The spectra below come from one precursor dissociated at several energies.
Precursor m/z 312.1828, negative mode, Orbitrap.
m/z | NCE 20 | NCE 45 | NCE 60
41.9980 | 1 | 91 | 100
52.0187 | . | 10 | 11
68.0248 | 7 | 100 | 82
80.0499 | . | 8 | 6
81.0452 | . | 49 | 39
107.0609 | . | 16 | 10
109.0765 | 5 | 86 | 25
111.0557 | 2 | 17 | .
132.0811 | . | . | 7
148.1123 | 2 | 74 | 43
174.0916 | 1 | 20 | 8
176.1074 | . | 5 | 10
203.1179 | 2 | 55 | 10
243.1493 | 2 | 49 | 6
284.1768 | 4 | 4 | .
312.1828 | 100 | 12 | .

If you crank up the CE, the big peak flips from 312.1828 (C17H22N5O-) to 41.9980 (CNO-).
1. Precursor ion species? [M-H]-
2. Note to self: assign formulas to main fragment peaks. 243.1493 C15H19N2O-, 203.1179 C12H15N2O-, 174.0916 C11H12NO-, 148.1123 C10H14N-, 111.0557 C5H7N2O-, 109.0765 C6H9N2-, 107.0609 C6H7N2-, 81.0452 C4H5N2-
3. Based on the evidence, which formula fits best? C17H23N5O
4. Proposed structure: CC(C)(C)c1ccc(NC(=O)N2CC(Cn3ccnn3)C2)cc1
